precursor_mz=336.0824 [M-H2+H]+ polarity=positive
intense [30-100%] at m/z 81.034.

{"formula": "C15H19N3O2S2", "groups": "amide; morpholine; thiophene; thiazole", "smiles": "CN(C)c1nc2sc(C(=O)N3CCOC4CCCC43)cc2s1", "instrument": "Bruker timsTOF Pro 2", "collision_energy": "40 eV", "ccs": "167.1"}
